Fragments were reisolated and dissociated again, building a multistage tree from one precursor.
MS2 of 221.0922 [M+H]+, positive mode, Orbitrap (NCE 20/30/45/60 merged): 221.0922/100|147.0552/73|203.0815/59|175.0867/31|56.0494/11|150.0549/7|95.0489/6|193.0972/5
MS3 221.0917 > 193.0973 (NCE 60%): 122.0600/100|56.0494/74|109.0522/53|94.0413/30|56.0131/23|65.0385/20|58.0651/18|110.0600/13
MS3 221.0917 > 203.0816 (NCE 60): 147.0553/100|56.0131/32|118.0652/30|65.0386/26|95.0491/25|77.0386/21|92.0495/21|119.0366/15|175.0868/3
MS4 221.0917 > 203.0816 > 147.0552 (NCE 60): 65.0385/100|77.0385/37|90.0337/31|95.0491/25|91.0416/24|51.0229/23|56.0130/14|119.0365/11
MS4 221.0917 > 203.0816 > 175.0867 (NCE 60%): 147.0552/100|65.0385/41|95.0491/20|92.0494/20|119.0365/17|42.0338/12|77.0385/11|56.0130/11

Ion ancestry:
C11H13N2O3+ -(CO)-> C10H13N2O2+
C11H13N2O3+ -(H2O)-> C11H11N2O2+ -(C3H4O)-> C8H7N2O+
C11H13N2O3+ -(H2O)-> C11H11N2O2+ -(CO)-> C10H11N2O+
Q: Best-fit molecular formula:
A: C11H12N2O3
Q: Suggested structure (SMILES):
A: O=C(O)c1cccc(N2CCCNC2=O)c1
